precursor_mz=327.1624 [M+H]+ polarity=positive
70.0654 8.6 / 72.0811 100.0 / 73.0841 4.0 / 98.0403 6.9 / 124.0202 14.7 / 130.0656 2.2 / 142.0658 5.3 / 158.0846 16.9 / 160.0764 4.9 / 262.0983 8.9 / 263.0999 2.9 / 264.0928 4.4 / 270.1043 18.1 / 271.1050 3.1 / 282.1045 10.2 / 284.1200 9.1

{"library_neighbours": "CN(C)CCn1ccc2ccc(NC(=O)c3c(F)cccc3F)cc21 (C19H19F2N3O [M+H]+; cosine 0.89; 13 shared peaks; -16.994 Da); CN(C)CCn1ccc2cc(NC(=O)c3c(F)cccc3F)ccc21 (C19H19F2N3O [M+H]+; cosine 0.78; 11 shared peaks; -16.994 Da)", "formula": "C18H19FN4O", "neutral_losses": "C2H7N (dimethylamine or ethylamine) to 282.1045", "smiles": "c1cc2ccc(NC(=O)c3ccncc3F)cc2n1CCN(C)C", "instrument": "Bruker timsTOF Pro 2", "collision_energy": "40 eV", "ccs": "174.6"}
